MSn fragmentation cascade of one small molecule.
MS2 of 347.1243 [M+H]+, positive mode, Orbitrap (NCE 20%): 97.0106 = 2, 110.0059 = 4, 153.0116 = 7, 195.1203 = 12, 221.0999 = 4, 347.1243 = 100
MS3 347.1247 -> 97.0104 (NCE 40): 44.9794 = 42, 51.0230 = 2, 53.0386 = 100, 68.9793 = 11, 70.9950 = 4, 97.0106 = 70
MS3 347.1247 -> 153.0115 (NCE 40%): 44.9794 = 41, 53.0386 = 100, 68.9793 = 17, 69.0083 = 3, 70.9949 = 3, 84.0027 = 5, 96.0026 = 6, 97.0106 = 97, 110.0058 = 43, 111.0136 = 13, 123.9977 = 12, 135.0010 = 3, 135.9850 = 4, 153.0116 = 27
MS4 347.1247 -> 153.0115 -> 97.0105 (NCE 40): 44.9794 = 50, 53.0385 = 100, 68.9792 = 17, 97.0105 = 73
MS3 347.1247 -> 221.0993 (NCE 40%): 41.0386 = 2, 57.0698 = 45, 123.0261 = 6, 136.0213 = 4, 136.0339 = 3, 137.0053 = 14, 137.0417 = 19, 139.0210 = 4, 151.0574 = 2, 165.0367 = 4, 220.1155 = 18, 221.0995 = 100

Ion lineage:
C18H23N2OS2+ -(C13H18N2OS)-> C5H5S+
C18H23N2OS2+ -(C12H18S)-> C6H5N2OS+ -(CN2O)-> C5H5S+
C18H23N2OS2+ -(C5H6N2S)-> C13H17OS+
FORMULA: C18H22N2OS2
SMILES: CC(C)(C)C1CCc2c(C(=O)NN=Cc3cccs3)csc2C1
